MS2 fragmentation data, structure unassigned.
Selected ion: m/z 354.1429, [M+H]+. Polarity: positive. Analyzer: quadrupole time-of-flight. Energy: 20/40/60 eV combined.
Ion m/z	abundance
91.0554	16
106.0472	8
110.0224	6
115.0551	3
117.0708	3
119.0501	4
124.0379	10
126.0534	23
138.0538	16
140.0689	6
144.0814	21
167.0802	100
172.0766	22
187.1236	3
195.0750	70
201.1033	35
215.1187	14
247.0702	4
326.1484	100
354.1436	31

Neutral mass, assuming [M+H]+: 354.1429 - 1.0073 = 353.1356 Da.
69 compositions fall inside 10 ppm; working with C17H18F3N3O2 (+1.5 ppm; RDBE 9).
Diagnostic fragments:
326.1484 C16H19F3N3O+, loss of carbon monoxide (CO)
247.0702 C10H10F3N2O2+, loss of C7H9N
195.0750 C7H10F3N2O+, loss of C10H9NO
167.0802 C6H10F3N2+, loss of C11H9NO2
140.0689 C5H9F3N+, loss of C12H10N2O2
126.0534 C4H7F3N+, loss of C13H12N2O2
124.0379 C4H5F3N+, loss of C13H14N2O2
110.0224 C3H3F3N+, loss of C14H16N2O2
106.0472 C4H6F2N+, loss of C13H13FN2O2
Structure: Cc1ccc(-c2cc(CN3CCN(CC(F)(F)F)C(=O)C3)on2)cc1 (C17H18F3N3O2).
